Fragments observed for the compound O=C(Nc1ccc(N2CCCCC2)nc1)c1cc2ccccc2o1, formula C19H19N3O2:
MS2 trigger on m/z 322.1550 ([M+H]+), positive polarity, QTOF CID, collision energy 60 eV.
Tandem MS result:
**TALL** 148.051 [C7H6N3O+]; 145.029 [C9H5O2+]
**MEDIUM** 292.108 [C17H14N3O2+]; 278.093 [C16H12N3O2+]; 266.093 [C15H12N3O2+]; 237.066 [C14H9N2O2+]; 182.060; 181.077; 174.067 [C9H8N3O+]; 160.051 [C8H6N3O+]; 154.065; 136.051 [C6H6N3O+]; 123.056 [C6H7N2O+]; 119.024 [C6H3N2O+]; 89.039 [C7H5+]
